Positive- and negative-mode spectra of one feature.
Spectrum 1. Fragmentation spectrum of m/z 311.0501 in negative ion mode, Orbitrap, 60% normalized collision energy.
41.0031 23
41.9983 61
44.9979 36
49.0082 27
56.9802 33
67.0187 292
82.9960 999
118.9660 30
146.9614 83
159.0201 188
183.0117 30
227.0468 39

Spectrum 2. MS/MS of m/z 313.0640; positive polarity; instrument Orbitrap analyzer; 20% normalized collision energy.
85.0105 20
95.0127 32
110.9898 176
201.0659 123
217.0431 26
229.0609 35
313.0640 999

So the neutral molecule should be 312.0574 from 311.0501 as [M-H]-; 312.0567 from 313.0640 as [M+H]+.
Neutral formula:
C16H12N2O3S
Peak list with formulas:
from the [M-H]- precursor, 227.0468 C12H7N2O3-; 159.0201 C8H3N2O2-; 82.9960 C4H3S-; 67.0187 C4H3O-; 41.9983 CNO-
Chemical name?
N-{4-[(2-thienylcarbonyl)amino]phenyl}-2-furamide
What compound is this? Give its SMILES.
c1csc(C(=O)Nc2ccc(NC(=O)c3ccco3)cc2)c1
